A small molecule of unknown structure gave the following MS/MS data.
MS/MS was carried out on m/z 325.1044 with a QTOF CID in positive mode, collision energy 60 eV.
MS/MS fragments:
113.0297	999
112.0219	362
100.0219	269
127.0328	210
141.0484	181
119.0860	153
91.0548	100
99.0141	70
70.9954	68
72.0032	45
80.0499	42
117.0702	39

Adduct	[M+H]+
Neutral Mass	324.0966
Precursor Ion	C15H21N2O2S2+
Fragments	141.0484 C6H9N2S+, 127.0328 C5H7N2S+, 119.0860 C9H11+, 117.0702 C9H9+, 113.0297 C5H7NS+, 112.0219 C5H6NS+, 100.0219 C4H6NS+, 99.0141 C4H5NS+
Formula	C15H20N2O2S2
Rdbe	7
Groups	sulfonamide; benzene ring; thiazole
Smiles	Cc1cc(C)c(S(=O)(=O)N(C)Cc2scnc2C)c(C)c1
